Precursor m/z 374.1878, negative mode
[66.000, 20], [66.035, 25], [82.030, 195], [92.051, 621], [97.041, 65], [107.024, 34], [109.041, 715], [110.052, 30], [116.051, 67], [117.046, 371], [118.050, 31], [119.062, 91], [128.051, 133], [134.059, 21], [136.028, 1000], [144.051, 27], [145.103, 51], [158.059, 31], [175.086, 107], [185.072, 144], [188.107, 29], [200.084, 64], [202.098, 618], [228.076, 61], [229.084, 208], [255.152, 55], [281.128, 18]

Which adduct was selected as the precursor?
[M-H]-
Formula:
C23H25N3O2
Best-matching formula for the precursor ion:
C23H24N3O2-
Molecular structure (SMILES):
Cc1ccc(C(C(=O)NCc2cc(=O)n(-c3ccccc3)n2C)C2CC2)cc1
MS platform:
Bruker timsTOF Pro 2
CE:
40 eV
Collision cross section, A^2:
205.9
